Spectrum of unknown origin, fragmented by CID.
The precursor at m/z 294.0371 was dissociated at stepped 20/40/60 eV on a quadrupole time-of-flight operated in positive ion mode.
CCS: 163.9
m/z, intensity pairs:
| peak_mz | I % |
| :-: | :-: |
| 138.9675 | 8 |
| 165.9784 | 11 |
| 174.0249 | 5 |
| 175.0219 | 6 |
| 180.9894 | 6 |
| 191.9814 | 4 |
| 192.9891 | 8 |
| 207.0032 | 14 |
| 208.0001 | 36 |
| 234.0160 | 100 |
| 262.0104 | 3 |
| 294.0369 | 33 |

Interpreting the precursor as [M+H]+ gives M = 294.0371 - 1.0073, i.e. 293.0298 Da.
Formula: C12H11N3O2S2, +1.9 ppm, RDBE 9 (one of 59 candidates at 10 ppm).
Consistent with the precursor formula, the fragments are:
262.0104 C11H8N3OS2+, loss of methanol (CH4O)
234.0160 C10H8N3S2+, loss of C2H4O2
208.0001 C8H6N3S2+, loss of C4H6O2
192.9891 C8H5N2S2+, loss of C4H7NO2
191.9814 C8H4N2S2+, loss of C4H8NO2
The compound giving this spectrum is N-{3,10-dithia-5,12-diazatricyclo[7.3.0.0,2,6]dodeca-1(9),2(6),4,7,11-pentaen-4-yl}-2-methoxypropanamide, C12H11N3O2S2, SMILES COC(C)C(=O)Nc1nc2ccc3scnc3c2s1.
